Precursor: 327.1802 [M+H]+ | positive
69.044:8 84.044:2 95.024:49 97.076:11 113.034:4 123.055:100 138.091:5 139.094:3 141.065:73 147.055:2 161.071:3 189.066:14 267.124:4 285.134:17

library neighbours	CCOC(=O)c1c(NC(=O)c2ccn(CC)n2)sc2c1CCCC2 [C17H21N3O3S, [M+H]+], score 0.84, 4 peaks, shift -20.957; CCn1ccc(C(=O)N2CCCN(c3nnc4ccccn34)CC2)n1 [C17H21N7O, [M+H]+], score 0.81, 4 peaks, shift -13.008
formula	C18H22N4O2
smiles	CCCN1C(=O)CCc2cc(NC(=O)c3ccn(CC)n3)ccc21
name	1-ETHYL-N-(2-OXO-1-PROPYL-1,2,3,4-TETRAHYDROQUINOLIN-6-YL)-1H-PYRAZOLE-3-CARBOXAMIDE
instrument	Orbitrap ID-X
collision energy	NCE 60
